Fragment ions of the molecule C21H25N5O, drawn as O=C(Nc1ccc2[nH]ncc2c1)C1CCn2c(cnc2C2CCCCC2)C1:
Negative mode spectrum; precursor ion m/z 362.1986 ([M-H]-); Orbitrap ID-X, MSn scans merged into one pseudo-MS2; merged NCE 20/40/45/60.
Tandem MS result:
67.0186 : 9; 105.0458 : 6
131.0489 : 16; 132.0567 : 100
158.0358 : 7; 175.1239 : 10
200.0823 : 4; 362.1985 : 39
